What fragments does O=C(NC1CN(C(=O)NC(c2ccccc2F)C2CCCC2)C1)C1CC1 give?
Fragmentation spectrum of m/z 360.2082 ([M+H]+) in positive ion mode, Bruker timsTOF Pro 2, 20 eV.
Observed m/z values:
109.045=3 = C7H6F+
141.103=100 = C7H13N2O+
167.082=25 = C8H11N2O2+
177.108=11 = C12H14F+
184.108=8 = C8H14N3O2+
360.209=42 = C20H27FN3O2+
CCS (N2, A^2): 191.3
